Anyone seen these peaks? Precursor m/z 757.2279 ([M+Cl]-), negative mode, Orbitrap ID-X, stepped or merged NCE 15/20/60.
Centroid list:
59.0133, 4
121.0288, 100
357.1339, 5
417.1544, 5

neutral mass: 722.2575
precursor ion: C38H42ClO14-
fragments: 121.0288 C7H5O2-; 59.0133 C2H3O2-
diagnostic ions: 59.0133 = acetate or sugar cross-ring ion
formula: C38H42O14
rdbe: 18
class: Organic acids and derivatives > Carboxylic acids and derivatives
np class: Terpenoids; Diterpenoids; Jatrophane diterpenoids
groups: ester, ketone, alcohol, benzene ring, epoxide
smiles: c1ccccc1C(=O)OC1C(=C)C(OC(=O)c2ccccc2)C(O)C(=O)C(C)(C)C2OC2C(C)C(=O)C2(OC(C)=O)C1C(OC(C)=O)C(C)(O)C2O
name: Kansuinine B
